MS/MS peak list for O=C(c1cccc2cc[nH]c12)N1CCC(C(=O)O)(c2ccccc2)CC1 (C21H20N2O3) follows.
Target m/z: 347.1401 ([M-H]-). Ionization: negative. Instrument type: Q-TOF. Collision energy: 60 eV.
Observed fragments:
dominant (> 30 %): m/z 116.051
intermediate (5–30 %): m/z 115.043 / 141.047 / 114.036
minor (≤ 5 %): m/z 144.045 / 159.055 / 185.073
